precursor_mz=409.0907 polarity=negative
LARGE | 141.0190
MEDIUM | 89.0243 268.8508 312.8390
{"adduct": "[M+Cl]-", "neutral_mass": "374.1213", "formula": "C16H22O10", "fragments": "141.0190 C6H5O4-; 89.0243 C3H5O3-", "class": "Organooxygen compounds / Carbohydrates and carbohydrate conjugates", "np_class": "Terpenoids > Monoterpenoids", "smiles": "C=CC1C(OC2OC(CO)C(O)C(O)C2O)OC=C2C(=O)OCCC21O", "name": "Swertiamarin", "instrument": "Orbitrap ID-X", "collision_energy": "30% (normalized)"}
